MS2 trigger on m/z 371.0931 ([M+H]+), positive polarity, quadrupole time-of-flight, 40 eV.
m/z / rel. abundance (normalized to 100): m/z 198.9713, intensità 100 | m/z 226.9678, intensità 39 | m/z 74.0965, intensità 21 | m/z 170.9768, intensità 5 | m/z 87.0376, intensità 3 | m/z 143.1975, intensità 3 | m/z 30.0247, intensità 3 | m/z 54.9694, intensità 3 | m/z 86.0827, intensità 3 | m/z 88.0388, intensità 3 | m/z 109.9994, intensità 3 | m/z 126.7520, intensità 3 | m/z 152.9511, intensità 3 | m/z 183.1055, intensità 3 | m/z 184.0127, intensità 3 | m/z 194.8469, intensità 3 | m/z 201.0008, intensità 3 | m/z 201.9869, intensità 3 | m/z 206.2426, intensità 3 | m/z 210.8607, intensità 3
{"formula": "C17H20Cl2N2O3", "groups": "amide; benzene ring; furan; aryl chloride", "smiles": "CCN(CC)C(=O)CN(C)C(=O)Cc1coc2c(Cl)c(Cl)ccc12", "name": "2-(6,7-dichloro-1-benzofuran-3-yl)-N-[(diethylcarbamoyl)methyl]-N-methylacetamide"}
